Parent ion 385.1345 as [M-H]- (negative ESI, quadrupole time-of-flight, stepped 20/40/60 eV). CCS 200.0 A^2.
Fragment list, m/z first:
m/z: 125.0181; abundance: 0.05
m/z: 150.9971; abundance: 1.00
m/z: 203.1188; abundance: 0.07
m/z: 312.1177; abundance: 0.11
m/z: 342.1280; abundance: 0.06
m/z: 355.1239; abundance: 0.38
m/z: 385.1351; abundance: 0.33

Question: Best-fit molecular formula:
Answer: C19H22N4O3S
Question: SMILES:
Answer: NC(=O)C1(c2ccccc2)CCN(C(=O)Nc2nc3c(s2)COCC3)CC1
